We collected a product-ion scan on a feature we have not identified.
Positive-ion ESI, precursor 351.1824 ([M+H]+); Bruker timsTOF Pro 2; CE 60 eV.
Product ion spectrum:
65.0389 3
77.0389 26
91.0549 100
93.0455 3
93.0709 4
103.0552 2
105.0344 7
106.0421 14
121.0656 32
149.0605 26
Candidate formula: C20H22N4O2
Suggested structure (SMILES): COc1cc(C(=O)N2CCC(c3nnc4ccccn34)CC2)ccc1C
Identify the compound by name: 1-(3-methoxy-4-methylbenzoyl)-4-{[1,2,4]triazolo[4,3-a]pyridin-3-yl}piperidine
